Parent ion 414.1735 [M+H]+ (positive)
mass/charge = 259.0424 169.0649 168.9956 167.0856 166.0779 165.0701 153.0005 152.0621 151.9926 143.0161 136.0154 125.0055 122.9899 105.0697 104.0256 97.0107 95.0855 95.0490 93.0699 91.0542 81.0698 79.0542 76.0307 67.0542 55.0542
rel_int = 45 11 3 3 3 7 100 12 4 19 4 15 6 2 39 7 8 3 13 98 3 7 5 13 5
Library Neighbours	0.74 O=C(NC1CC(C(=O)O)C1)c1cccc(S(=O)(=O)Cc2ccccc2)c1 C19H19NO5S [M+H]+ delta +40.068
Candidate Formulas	C23H27NO4S (+0.3 ppm), C16H27N7O2S2 (-1.3 ppm), C20H28FNO5S (-2.4 ppm), C15H27Cl2F2N7 (-2.6 ppm), C11H28ClF3N7O2P (-5.0 ppm); 59 CHNOPSFCl formulas within 5 ppm
Formula	C23H27NO4S
Diagnostic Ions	91.0542 = benzyl/tropylium
Smiles	CC1(CNC(=O)c2cccc(S(=O)(=O)Cc3ccccc3)c2)CCOC1C1CC1
Instrument	Orbitrap ID-X
Collision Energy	NCE 60%
